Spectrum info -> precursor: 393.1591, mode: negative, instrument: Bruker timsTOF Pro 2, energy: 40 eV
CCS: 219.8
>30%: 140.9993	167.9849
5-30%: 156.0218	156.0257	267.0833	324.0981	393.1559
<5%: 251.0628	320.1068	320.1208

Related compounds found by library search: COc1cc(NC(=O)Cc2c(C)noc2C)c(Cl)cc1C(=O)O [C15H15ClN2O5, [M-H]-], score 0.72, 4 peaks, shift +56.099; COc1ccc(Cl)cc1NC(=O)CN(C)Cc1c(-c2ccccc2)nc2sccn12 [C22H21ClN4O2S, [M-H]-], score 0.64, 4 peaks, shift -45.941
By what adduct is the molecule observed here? [M-H]-
Neutral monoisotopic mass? 394.1659
Give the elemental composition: C20H27ClN2O4
What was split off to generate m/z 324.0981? C4H7N
Elucidated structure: COc1ccc(NC(=O)CC2(CC(=O)N3CCOCC3)CCCC2)cc1Cl
